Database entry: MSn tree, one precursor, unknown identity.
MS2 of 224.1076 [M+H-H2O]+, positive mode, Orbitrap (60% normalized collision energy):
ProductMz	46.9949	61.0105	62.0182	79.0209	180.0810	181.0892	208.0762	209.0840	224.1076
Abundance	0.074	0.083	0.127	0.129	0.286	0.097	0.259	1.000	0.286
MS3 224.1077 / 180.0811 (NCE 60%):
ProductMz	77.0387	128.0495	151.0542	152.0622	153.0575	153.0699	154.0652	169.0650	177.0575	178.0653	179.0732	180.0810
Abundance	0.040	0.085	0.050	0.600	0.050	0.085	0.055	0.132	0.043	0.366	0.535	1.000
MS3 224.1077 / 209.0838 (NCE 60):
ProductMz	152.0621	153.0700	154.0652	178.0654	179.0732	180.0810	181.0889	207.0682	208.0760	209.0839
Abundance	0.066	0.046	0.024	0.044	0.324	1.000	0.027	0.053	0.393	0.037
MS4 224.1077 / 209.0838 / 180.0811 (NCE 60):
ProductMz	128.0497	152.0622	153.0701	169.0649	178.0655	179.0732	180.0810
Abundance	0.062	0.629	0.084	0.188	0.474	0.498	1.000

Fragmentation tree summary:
C15H14NO+, minus C2H4O gives C13H10N+
C15H14NO+, minus CH3 gives C14H11NO+, minus CHO gives C13H10N+
- Predicted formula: C15H15NO2
- Which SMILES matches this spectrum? Cc1cccc(Nc2ccccc2C(=O)O)c1C
- Which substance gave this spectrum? mefenamic acid
